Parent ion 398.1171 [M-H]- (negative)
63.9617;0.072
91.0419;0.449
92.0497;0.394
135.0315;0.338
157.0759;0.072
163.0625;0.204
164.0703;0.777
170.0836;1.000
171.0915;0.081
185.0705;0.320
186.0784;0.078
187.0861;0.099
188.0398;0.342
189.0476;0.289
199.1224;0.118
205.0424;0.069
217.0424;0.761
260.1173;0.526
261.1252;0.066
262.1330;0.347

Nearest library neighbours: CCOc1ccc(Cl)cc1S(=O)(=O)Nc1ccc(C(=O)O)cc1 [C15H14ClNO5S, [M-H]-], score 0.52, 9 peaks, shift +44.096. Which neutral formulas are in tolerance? C20H21N3O4S (-2.3 ppm), C10H25ClF3N7S2 (-2.4 ppm), C16H24ClF2NO6 (-4.1 ppm); 75 CHNOPSFCl formulas within 5 ppm. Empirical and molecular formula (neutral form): C20H21N3O4S. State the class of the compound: Organoheterocyclic compounds > Azoles > Pyrazoles. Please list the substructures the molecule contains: ester; aniline nitrogen; sulfonamide; benzene ring; pyrazole. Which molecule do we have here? ETHYL 3-[2-METHYL-5-(3-METHYL-1H-PYRAZOL-5-YL)BENZENESULFONAMIDO]BENZOATE. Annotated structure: c1(-c2ccc(C)c(S(=O)(=O)Nc3cccc(C(=O)OCC)c3)c2)cc(C)[nH]n1. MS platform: Orbitrap ID-X. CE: NCE 60%.
